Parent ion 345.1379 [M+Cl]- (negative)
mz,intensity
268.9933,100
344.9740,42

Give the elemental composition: C19H22N2O2
Instrument: Orbitrap ID-X
Energy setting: NCE 15%
